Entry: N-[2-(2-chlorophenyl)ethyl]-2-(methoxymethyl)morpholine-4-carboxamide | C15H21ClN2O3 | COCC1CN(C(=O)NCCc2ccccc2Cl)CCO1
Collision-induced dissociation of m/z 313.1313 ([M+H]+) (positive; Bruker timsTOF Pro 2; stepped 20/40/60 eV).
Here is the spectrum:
74.060(13), 77.038(3), 100.076(22), 102.055(4), 103.055(7), 132.102(100), 139.031(4), 158.082(4), 281.106(3), 313.132(11)
CCS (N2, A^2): 165.3
